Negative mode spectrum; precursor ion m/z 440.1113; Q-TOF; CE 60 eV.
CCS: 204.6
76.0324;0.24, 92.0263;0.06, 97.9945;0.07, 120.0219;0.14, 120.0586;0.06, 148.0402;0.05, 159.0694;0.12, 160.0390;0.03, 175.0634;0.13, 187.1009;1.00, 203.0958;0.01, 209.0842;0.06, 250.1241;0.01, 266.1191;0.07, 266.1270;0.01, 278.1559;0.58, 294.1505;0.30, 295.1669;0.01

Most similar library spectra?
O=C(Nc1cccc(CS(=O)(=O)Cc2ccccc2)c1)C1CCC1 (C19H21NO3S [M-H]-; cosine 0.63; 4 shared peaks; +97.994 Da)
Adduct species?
[M-H]-
What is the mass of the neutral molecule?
441.1181
Possible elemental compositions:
C20H24ClNO8 (-1.1 ppm), C22H23N3O3S2 (+1.1 ppm), C12H21F5N5O5P (-3.3 ppm), C22H26ClF2NS2 (+5.1 ppm); 249 CHNOPSFCl formulas within 10 ppm
Assigned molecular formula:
C22H23N3O3S2
Structure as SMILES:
O=C(c1ccc(S(=O)(=O)Nc2nccs2)cc1)N(Cc1ccccc1)CC1CCC1
